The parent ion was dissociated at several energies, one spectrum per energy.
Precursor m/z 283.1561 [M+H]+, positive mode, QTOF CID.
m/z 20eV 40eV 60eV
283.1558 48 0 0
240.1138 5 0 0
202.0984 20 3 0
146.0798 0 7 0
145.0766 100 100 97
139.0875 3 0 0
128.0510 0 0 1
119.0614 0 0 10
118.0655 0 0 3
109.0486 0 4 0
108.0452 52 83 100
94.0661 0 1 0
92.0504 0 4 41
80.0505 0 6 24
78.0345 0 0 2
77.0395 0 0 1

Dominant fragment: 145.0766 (C9H9N2+) at low energy, 108.0452 (C6H6NO+) at high energy.
Fragments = 202.0984 C11H12N3O+, 145.0766 C9H9N2+, 119.0614 C7H7N2+, 108.0452 C6H6NO+, 92.0504 C6H6N+, 80.0505 C5H6N+
Formula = C16H18N4O
Smiles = CN(CCc1nc2ccccc2[nH]1)C(=O)c1cccn1C
